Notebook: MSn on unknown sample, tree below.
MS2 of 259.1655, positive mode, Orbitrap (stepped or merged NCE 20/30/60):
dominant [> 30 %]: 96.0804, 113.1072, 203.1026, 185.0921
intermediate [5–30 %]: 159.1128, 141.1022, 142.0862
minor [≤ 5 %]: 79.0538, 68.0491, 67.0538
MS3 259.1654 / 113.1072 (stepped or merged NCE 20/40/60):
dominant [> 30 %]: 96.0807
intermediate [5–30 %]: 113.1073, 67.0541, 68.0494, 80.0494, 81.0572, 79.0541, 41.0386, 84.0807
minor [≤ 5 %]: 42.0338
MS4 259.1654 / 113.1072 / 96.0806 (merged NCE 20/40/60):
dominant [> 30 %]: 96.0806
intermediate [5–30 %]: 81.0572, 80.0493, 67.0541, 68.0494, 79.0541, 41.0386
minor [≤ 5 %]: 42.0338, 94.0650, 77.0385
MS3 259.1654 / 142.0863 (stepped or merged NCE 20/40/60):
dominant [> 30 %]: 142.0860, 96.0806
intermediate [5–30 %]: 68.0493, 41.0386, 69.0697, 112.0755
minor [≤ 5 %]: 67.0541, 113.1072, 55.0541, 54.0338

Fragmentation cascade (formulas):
C12H23N2O4+, minus C6H10O4 gives C6H13N2+, minus H3N gives C6H10N+
C12H23N2O4+, minus C5H11NO2 gives C7H12NO2+
1. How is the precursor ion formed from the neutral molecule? [M+H]+
2. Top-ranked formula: C12H22N2O4
3. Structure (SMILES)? OC(=O)C(N)C1CCN(C(=O)OC(C)(C)C)CC1
